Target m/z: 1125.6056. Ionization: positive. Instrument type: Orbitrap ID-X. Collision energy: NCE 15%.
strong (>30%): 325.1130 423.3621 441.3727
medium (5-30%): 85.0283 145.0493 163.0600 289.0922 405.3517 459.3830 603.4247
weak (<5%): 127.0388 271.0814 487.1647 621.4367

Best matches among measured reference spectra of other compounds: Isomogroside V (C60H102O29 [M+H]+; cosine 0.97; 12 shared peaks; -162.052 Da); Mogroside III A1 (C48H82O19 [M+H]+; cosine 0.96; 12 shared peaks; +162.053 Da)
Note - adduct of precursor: [M+H]+
Molecular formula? C54H92O24
Annotate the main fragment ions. 621.4367 C36H61O8+; 603.4247 C36H59O7+; 487.1647 C18H31O15+; 163.0600 C6H11O5+; 145.0493 C6H9O4+; 127.0388 C6H7O3+; 85.0283 C4H5O2+
Is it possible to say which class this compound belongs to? Lipids and lipid-like molecules / Steroids and steroid derivatives
Natural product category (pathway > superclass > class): Terpenoids; Triterpenoids; Cucurbitane triterpenoids
Does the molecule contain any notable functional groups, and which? alcohol; glycoside; steroid-type tetracycle
Inferred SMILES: CC(CCC(OC1OC(COC2OC(CO)C(O)C(O)C2O)C(O)C(O)C1OC1OC(CO)C(O)C(O)C1O)C(C)(C)O)C1CCC2(C)C3CC=C4C(CCC(OC5OC(CO)C(O)C(O)C5O)C4(C)C)C3(C)C(O)CC12C
Best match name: Siamenoside I
Anyone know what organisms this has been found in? Siraitia siamensis, Siraitia grosvenorii
